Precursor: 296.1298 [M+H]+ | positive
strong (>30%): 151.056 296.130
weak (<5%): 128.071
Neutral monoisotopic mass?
295.1220
Possible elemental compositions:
C15H18FNO4 (+1.8 ppm), C12H23Cl2N3O (+2.4 ppm), C12H22FNO4S (-9.6 ppm); 26 CHNOPSFCl formulas within 10 ppm
Based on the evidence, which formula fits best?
C15H18FNO4
Fragment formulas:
151.056 C9H8FO+, 128.071 C6H10NO2+
Which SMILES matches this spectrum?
C1CC(O)(C(=O)O)CCN1C(=O)c1cc(C)c(F)c(C)c1
Identify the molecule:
1-(4-fluoro-3,5-dimethylbenzoyl)-4-hydroxypiperidine-4-carboxylic acid
Which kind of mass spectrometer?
Bruker timsTOF Pro 2
Energy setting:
20 eV
CCS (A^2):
168.8
